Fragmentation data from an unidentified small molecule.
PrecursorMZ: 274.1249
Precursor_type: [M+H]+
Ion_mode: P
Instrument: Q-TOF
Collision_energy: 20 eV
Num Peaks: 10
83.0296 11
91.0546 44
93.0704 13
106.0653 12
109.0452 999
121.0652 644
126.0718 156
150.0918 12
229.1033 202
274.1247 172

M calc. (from [M+H]+): 274.1249 - 1.0073 = 273.1176 Da
Exam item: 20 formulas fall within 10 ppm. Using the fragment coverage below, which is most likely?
C13H17F2NO3 -0.1 ppm, 90%
C16H16FNO2 +4.1 ppm, 100%
C6H14F3N7O2 +5.6 ppm, 99%
C9H13F2N7O +9.7 ppm, 90%
Explained-intensity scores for C16H16FNO2 and C6H14F3N7O2 are indistinguishable; the molecular formula is C16H16FNO2 (+4.1 ppm, RDBE 9).
MS2 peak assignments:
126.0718 C7H9FN+, loss of C9H8O2
121.0652 C8H9O+, loss of C8H8FNO
109.0452 C7H6F+, loss of C9H11NO2; fluorobenzyl
91.0546 C7H7+, loss of C9H10FNO2; benzyl/tropylium
We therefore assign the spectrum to COc1ccccc1CC(=O)NCc1ccc(F)cc1, a compound of formula C16H16FNO2.
